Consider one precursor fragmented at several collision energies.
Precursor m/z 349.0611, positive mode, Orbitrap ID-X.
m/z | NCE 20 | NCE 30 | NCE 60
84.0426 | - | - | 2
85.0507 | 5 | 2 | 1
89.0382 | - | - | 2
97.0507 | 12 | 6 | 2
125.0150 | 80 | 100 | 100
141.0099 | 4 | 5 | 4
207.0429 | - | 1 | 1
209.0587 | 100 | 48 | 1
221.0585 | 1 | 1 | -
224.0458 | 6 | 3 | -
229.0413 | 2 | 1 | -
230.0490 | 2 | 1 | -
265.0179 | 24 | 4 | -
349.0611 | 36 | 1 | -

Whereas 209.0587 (C9H10ClN4+) is the most intense fragment under gentle conditions, 125.0150 (C7H6Cl+) prevails under harsh ones.
1. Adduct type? [M+H]+
2. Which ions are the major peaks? 265.0179 C14H11Cl2O+, 209.0587 C9H10ClN4+, 125.0150 C7H6Cl+, 97.0507 C3H5N4+
3. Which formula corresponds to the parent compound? C16H14Cl2N4O
4. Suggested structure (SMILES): Clc1ccc(OCc2ccccc2Cl)c(CNc2ncn[nH]2)c1
